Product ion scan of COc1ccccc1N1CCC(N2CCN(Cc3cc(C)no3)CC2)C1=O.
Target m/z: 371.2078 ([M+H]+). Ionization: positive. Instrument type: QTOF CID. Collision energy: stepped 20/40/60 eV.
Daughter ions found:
intense (> 30 %): m/z 371.2089 208.1450 136.0762
moderate (5–30 %): m/z 288.1715 231.1135 121.0528 120.0450 98.0842 96.0450
faint (≤ 5 %): m/z 233.1290 162.0922 160.0763 151.0874 125.1079 97.0767
CCS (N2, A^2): 186.1
